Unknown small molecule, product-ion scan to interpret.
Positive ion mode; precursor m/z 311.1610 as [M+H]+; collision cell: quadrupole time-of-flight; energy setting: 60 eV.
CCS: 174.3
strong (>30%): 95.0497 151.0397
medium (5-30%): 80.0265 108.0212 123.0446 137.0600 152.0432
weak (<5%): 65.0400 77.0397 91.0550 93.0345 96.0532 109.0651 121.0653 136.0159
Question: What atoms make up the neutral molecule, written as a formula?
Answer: C15H22N2O5
Question: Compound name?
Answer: 2-hydroxy-3-{[4-methoxy-2-(2-methylpropoxy)phenyl]formamido}propanamide
Question: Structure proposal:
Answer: COc1ccc(C(=O)NCC(O)C(N)=O)c(OCC(C)C)c1
